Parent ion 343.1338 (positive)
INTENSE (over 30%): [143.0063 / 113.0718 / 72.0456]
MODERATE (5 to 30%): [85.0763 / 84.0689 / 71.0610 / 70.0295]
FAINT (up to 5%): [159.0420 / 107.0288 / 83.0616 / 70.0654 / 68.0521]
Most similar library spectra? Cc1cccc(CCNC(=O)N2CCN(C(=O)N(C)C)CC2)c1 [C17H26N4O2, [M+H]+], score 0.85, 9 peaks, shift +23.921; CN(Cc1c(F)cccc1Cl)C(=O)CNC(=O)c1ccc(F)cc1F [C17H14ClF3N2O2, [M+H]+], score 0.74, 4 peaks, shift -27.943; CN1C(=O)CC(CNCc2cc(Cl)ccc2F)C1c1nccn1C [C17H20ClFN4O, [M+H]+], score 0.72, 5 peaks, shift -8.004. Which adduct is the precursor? [M+H]+. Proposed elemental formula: C15H20ClFN4O2. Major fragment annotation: 143.0063 C7H5ClF+; 113.0718 C5H9N2O+; 84.0689 C4H8N2+; 72.0456 C3H6NO+; 71.0610 C3H7N2+. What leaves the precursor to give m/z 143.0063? C8H16N4O2. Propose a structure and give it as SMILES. CN(C)C(=O)N1CCN(C(=O)NCc2ccc(Cl)cc2F)CC1. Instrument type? Bruker timsTOF Pro 2. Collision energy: 60 eV. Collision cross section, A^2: 168.9.
